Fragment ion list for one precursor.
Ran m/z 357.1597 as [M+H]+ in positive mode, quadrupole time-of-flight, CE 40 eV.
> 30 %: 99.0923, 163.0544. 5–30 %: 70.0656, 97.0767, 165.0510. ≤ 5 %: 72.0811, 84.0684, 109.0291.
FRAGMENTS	109.0291 C6H5O2+; 99.0923 C5H11N2+; 97.0767 C5H9N2+; 70.0656 C4H8N+
FORMULA	C15H24N4O4S
RDBE	6
SMILES	Cc1ccoc1C(=O)N1CCN(S(=O)(=O)N2CCN(C)CC2)CC1
